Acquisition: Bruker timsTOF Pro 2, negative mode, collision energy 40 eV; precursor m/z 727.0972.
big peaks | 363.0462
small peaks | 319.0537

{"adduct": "[2M-H]-", "formula": "C16H13FN2O5S", "precursor_ion": "C32H25F2N4O10S2-"}
